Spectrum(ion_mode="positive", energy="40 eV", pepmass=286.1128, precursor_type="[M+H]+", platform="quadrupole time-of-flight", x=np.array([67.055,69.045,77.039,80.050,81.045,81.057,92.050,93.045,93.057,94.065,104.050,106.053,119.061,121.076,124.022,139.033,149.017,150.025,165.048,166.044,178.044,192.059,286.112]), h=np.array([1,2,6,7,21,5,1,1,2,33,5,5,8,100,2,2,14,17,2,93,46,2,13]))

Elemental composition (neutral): C14H15N5S. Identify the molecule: 5-(1-{5-methylthieno[2,3-d]pyrimidin-4-yl}pyrrolidin-2-yl)-1H-pyrazole. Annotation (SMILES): Cc1csc2ncnc(N3CCCC3c3ccn[nH]3)c12.
